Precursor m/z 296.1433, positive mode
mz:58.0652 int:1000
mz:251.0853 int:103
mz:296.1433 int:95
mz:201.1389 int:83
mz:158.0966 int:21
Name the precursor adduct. [M+H]+
What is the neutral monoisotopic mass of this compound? 295.1354
Possible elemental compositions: C22H17N (-0.3 ppm), C12H15F2N7 (+1.1 ppm), C14H21N3O2S (+2.0 ppm), C13H23ClFNO3 (+3.3 ppm), C12H26NO3PS (-3.7 ppm); 13 CHNOPSFCl formulas within 5 ppm
What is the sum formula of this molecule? C14H21N3O2S
What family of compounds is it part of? Indoles and derivatives / Tryptamines and derivatives
Propose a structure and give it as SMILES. CNS(=O)(=O)Cc1ccc2[nH]cc(CCN(C)C)c2c1
What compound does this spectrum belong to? sumatriptan
Which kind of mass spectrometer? Orbitrap ID-X
CE: 20% (normalized)
